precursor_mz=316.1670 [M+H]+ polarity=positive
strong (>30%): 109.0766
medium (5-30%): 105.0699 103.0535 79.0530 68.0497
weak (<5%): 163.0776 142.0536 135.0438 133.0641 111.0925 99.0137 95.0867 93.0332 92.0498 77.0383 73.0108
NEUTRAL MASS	315.1583
FORMULA	C17H21N3O3
PRECURSOR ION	C17H22N3O3+
DIAGNOSTIC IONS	77.0383 = phenyl
SMILES	Cc1n[nH]c(C)c1CC(=O)NC(C)(C)c1ccc2c(c1)OCO2
INSTRUMENT	Bruker timsTOF Pro 2
COLLISION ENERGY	60 eV
CCS	182.0
